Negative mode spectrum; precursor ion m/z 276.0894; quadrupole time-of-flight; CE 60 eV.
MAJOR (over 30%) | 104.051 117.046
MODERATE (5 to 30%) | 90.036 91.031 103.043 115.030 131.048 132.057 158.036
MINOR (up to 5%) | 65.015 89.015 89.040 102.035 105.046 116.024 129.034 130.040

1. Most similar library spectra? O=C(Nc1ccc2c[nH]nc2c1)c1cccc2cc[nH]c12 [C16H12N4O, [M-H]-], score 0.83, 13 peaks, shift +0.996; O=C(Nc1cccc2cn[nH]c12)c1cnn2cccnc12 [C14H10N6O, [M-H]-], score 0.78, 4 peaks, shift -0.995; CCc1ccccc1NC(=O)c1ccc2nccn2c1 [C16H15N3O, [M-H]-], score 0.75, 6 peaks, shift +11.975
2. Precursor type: [M-H]-
3. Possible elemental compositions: C15H11N5O (+1.1 ppm), C12H20FNOS2 (-1.3 ppm), C9H18F3NO3S (+2.6 ppm); 25 CHNOPSFCl formulas within 10 ppm
4. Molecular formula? C15H11N5O
5. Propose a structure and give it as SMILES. O=C(Nc1ccc2c[nH]nc2c1)c1cnn2ccccc12
